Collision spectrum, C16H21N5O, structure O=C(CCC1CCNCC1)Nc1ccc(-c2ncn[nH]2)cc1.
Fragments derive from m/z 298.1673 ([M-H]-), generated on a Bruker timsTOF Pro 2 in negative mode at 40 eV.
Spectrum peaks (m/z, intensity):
**tall, > 30 %** 158.060, 159.067, 298.168
**medium, 5–30 %** 130.053, 131.061, 270.159
**short, ≤ 5 %** 129.045, 170.073
